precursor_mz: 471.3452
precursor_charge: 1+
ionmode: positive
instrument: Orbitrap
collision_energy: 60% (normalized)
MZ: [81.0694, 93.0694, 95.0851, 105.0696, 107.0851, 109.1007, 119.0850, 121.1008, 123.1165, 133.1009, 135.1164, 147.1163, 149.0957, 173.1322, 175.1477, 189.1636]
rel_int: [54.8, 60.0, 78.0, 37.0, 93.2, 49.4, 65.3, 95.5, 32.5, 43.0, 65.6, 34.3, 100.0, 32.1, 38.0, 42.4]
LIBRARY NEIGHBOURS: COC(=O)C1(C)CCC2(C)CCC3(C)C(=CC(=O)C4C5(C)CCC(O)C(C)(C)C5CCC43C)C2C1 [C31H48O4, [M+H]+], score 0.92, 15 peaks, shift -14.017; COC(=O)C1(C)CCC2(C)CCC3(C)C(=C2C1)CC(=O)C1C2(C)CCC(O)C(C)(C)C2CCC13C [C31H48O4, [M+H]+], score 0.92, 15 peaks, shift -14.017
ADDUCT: [M+H]+
FORMULA: C30H46O4
FRAGMENTS: 149.0957 C10H13O+; 135.1164 C10H15+; 121.1008 C9H13+; 107.0851 C8H11+; 95.0851 C7H11+
CLASS: Triterpenoids
NP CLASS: Terpenoids > Triterpenoids > Oleanane triterpenoids
SMILES: CC1(C(=O)O)CCC2(C)CCC3(C)C(=CC(=O)C4C5(C)CCC(O)C(C)(C)C5CCC43C)C2C1
REPORTED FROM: Glycyrrhiza uralensis, Glycyrrhiza glabra, Glycyrrhiza inflata
